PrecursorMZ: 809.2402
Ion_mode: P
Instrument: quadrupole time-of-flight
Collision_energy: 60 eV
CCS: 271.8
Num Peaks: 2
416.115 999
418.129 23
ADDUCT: [2M+Na]+
FORMULA: C20H19N5O2S
FRAGMENTS: 416.115 C20H19N5NaO2S+
GROUPS: amide; benzene ring; thiazole; pyrimidine
SMILES: CC(=O)N1CCCN(C(=O)c2sc(-c3ncccn3)nc2C)c2ccccc21
